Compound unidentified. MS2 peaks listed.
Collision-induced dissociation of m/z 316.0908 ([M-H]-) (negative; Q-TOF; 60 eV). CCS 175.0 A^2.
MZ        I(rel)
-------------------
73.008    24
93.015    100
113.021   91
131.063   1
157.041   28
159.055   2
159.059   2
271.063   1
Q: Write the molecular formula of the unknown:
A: C16H13F2N3O2
Q: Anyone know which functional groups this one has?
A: amide, urea, benzene ring, aryl fluoride
Q: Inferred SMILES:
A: c1(C(=O)Nc2ccc3c(c2)CCN3C(N)=O)ccc(F)c(F)c1
Q: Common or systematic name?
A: 5-(3,4-difluorobenzamido)-2,3-dihydro-1H-indole-1-carboxamide
